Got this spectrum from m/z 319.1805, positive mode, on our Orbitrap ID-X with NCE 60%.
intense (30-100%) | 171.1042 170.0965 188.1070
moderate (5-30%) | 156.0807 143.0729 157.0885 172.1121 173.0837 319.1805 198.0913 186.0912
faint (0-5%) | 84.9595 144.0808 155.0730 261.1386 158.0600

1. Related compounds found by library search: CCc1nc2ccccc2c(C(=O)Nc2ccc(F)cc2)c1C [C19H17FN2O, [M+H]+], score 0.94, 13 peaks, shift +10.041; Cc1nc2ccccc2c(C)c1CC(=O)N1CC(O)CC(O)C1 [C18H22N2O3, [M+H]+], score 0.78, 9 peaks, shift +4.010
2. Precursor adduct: [M+H]+
3. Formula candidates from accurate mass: C21H22N2O (0.0 ppm), C8H21F3N8O2 (-2.3 ppm), C9H25F2N6O2P (-3.9 ppm); 12 CHNOPSFCl formulas within 5 ppm
4. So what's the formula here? C21H22N2O
5. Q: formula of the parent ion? C21H23N2O+
6. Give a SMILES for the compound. CCc1nc2ccccc2c(C(=O)Nc2c(C)cccc2C)c1C
